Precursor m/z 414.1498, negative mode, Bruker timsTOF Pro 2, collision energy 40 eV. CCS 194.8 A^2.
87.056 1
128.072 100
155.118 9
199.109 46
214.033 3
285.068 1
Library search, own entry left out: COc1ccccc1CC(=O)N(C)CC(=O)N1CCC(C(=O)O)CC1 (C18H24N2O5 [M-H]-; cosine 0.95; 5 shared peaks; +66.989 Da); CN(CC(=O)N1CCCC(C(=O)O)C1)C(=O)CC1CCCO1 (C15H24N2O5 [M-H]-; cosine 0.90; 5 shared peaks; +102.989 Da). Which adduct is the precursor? [M-H]-. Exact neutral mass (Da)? 415.1566. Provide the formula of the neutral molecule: C21H25N3O4S. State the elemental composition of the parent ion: C21H24N3O4S-. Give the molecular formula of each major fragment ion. 199.109 C9H15N2O3-; 155.118 C8H15N2O-; 128.072 C6H10NO2-. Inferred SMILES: Cc1ccc(-c2nc(CC(=O)N(C)CC(=O)N3CCC(C(=O)O)CC3)cs2)cc1.
